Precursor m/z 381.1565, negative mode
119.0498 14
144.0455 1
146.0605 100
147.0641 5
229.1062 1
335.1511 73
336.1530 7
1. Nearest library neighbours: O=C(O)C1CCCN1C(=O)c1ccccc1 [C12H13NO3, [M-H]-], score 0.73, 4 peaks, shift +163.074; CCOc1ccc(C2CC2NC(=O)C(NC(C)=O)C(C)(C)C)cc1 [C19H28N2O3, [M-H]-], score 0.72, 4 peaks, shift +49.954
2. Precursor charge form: [M+HCOO]-
3. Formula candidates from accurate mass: C16H24ClF3N2 (+0.9 ppm), C19H20N4O2 (-1.0 ppm), C13H25ClN4O4 (+5.5 ppm); 42 CHNOPSFCl formulas within 10 ppm
4. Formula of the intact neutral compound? C19H20N4O2
5. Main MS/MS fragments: 335.1511 C19H19N4O2-, 146.0605 C9H8NO-, 119.0498 C8H7O-
6. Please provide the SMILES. O=C(NCc1cc2ccccc2o1)NC1CCN(c2ccccn2)C1
7. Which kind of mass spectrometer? Bruker timsTOF Pro 2
8. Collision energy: 20/40/60 eV combined
9. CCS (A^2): 213.7
